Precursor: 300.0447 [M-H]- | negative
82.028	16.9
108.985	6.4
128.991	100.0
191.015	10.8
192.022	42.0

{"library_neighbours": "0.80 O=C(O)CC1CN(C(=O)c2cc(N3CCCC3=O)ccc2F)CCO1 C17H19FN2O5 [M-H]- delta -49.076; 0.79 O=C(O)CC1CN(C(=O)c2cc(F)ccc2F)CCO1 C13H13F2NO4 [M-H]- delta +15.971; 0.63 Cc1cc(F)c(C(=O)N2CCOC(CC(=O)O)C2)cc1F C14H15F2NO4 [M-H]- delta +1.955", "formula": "C13H13ClFNO4", "smiles": "O=C(O)CC1CN(C(=O)c2ccc(Cl)cc2F)CCO1", "instrument": "Bruker timsTOF Pro 2", "collision_energy": "40 eV", "ccs": "174.2"}
